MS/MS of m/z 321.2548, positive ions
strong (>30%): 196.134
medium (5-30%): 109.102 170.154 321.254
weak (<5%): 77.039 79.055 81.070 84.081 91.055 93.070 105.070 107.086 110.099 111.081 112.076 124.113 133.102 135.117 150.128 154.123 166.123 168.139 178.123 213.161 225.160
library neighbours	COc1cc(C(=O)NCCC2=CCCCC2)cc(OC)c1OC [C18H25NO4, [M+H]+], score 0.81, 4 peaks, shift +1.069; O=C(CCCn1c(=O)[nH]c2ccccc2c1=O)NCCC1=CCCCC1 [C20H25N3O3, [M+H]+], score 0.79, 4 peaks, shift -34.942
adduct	[M+H]+
candidate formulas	C17H37O3P (-1.6 ppm), C18H37ClO2 (-2.1 ppm), C19H32N2O2 (+3.6 ppm), C16H36N2O2S (-7.0 ppm); 10 CHNOPSFCl formulas within 10 ppm
formula	C19H32N2O2
smiles	O=C(NCC1(C2CC2)CCC1)N1CCC(C2CCOCC2)CC1
instrument	Bruker timsTOF Pro 2
collision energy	stepped 20/40/60 eV
ccs	186.2
